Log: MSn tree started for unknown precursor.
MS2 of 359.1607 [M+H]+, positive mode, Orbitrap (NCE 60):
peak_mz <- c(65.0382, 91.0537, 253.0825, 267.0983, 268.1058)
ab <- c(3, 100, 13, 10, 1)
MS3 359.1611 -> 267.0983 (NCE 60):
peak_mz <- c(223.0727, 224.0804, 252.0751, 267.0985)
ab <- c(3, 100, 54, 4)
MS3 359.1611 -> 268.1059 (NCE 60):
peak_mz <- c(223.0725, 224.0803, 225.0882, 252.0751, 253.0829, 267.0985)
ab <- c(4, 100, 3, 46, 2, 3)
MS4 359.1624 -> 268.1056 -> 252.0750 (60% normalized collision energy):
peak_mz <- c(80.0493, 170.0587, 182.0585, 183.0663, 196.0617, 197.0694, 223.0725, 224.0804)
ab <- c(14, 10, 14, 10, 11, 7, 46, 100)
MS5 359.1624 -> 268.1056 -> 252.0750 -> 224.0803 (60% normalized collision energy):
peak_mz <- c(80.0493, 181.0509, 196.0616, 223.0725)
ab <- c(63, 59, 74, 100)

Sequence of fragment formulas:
C20H19N6O+ -(C7H8)-> C13H11N6O+
C20H19N6O+ -(C7H7)-> C13H12N6O+ -(CH4)-> C12H8N6O+ -(CO)-> C11H8N6+
- Proposed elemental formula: C20H18N6O
- Annotation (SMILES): COc1ccc(Nc2nc(NCc3ccccc3)c3nccnc3n2)cc1
